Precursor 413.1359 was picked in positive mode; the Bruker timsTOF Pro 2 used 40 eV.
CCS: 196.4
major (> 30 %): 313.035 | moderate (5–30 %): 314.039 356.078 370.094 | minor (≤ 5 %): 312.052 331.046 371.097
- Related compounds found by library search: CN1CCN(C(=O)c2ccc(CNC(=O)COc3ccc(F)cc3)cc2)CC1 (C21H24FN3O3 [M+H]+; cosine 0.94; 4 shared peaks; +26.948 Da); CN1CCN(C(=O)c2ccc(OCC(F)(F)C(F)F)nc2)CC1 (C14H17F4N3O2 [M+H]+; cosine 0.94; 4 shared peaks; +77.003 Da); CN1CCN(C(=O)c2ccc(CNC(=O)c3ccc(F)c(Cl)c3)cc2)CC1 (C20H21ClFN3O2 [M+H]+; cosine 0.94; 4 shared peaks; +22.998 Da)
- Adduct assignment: [M+H]+
- Exact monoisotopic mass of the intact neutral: 412.1278
- Formula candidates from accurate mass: C13H24F4N2O6S (-1.2 ppm), C12H25N6O6PS (-1.9 ppm), C19H20ClF3N4O (+2.1 ppm), C20H29O3PS2 (-2.3 ppm); 204 CHNOPSFCl formulas within 10 ppm
- What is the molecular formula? C19H20ClF3N4O
- Assigned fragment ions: 370.094 C17H16ClF3N3O+, 356.078 C16H14ClF3N3O+, 313.035 C14H9ClF3N2O+
- Structure, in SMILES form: CN1CCN(C(=O)c2nn(-c3cc(C(F)(F)F)ccc3Cl)c3c2CCC3)CC1
- What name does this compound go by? 1-{1-[2-chloro-5-(trifluoromethyl)phenyl]-1H,4H,5H,6H-cyclopenta[c]pyrazole-3-carbonyl}-4-methylpiperazine
